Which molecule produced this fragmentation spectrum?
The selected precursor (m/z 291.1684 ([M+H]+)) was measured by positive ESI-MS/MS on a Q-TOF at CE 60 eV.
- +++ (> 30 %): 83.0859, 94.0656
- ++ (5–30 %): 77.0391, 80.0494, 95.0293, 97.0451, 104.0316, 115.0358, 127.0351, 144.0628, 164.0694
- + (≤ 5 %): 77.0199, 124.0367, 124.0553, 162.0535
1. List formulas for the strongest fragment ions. 164.0694 C7H9F3N+; 104.0316 C4H4F2N+; 94.0656 C6H8N+; 83.0859 C6H11+; 80.0494 C5H6N+
2. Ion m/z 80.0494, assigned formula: C5H6N+
3. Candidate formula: C14H21F3N2O
4. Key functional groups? amide; secondary amine; piperidine; pyrrolidine; trifluoromethyl
5. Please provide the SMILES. CC1(C(=O)NCC23CNCC2(C(F)(F)F)C3)CCCC1
